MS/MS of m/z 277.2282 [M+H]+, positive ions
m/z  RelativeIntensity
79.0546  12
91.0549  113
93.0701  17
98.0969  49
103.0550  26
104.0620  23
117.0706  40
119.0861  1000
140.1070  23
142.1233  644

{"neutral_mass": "276.2202", "candidate_formulas": "C17H28N2O (+2.8 ppm), C16H33ClO (-3.9 ppm), C10H25FN8 (+8.3 ppm); 6 CHNOPSFCl formulas within 10 ppm", "formula": "C17H28N2O", "fragments": "142.1233 C8H16NO+, 119.0861 C9H11+, 117.0706 C9H9+, 98.0969 C6H12N+, 91.0549 C7H7+", "smiles": "Cc1ccc(CNCC2CCN(CCO)CC2)c(C)c1", "instrument": "Bruker timsTOF Pro 2", "collision_energy": "40 eV", "ccs": "164.5"}
